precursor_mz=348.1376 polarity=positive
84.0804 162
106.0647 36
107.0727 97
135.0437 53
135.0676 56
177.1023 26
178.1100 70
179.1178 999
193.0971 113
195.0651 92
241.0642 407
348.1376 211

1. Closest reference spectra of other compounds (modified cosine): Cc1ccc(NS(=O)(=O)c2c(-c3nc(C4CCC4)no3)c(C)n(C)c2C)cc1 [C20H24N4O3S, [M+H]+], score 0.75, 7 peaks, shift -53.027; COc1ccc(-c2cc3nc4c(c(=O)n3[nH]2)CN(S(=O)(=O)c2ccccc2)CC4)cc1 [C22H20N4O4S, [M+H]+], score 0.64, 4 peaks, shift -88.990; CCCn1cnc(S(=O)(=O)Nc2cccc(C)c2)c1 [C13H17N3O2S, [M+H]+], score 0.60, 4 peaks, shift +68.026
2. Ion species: [M+H]+
3. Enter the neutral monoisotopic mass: 347.1304
4. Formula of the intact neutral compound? C17H21N3O3S
5. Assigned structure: C1(=O)c2cc(S(=O)(=O)Nc3cccc(C)c3)cn2CCCN1CC
6. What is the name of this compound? 2-ETHYL-N-(3-METHYLPHENYL)-1-OXO-1H,2H,3H,4H,5H-PYRROLO[1,2-A][1,4]DIAZEPINE-8-SULFONAMIDE
7. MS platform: Orbitrap ID-X
8. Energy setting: NCE 30
